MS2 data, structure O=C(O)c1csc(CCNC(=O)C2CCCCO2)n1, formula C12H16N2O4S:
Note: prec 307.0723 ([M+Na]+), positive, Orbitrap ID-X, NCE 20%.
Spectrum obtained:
# m/z,intensidad
73.0650,16
79.0213,10
205.0950,9
263.0843,24
307.0742,100
